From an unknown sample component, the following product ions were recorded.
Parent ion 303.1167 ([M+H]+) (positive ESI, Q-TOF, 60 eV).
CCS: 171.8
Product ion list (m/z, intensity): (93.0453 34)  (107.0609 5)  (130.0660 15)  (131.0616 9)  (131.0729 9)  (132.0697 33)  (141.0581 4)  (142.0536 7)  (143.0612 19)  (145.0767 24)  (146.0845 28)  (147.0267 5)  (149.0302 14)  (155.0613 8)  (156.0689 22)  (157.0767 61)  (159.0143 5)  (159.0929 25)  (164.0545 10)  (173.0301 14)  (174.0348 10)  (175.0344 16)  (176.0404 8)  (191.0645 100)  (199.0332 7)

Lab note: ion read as [M+H]+, so M = 303.1167 - 1.0073 = 302.1094 Da.
49 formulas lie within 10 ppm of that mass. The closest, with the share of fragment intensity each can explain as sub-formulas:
C7H20FN6O2PS +1.4 ppm, 82%
C16H18N2O2S +1.7 ppm, 98%
C9H15FN8OS +6.8 ppm, 98%
Result: C16H18N2O2S (+1.7 ppm, RDBE 9). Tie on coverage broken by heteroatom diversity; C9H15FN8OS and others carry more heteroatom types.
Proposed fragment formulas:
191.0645 C10H11N2S+, loss of C6H8O2
159.0929 C10H11N2+, loss of C6H8O2S
157.0767 C10H9N2+, loss of C6H10O2S
146.0845 C9H10N2+, loss of C7H9O2S
145.0767 C9H9N2+, loss of C7H10O2S
132.0697 C8H8N2+, loss of C8H11O2S
93.0453 C5H5N2+, loss of C11H14O2S
Top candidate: N-[2-(5-methylthiophen-3-yl)pyridin-3-yl]oxane-4-carboxamide, C16H18N2O2S, SMILES N(C(=O)C1CCOCC1)c1cccnc1-c1csc(C)c1
Similar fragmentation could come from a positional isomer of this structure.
